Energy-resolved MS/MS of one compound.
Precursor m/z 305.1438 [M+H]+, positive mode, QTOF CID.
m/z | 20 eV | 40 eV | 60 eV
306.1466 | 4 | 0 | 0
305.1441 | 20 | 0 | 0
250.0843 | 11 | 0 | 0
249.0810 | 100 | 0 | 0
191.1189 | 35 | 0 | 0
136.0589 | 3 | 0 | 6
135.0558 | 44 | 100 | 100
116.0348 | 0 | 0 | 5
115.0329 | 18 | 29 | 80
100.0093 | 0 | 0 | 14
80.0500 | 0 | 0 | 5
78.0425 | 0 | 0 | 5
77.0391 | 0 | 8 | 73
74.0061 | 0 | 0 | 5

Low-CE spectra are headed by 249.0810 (C11H13N4OS+); high-CE spectra are headed by 135.0558 (C7H7N2O+).
Formula: C15H20N4OS
Name: 1-tert-butyl-5-cyclopropyl-N-methyl-N-(1,3-thiazol-2-yl)-1H-pyrazole-3-carboxamide
Smiles: CN(C(=O)c1cc(C2CC2)n(C(C)(C)C)n1)c1nccs1
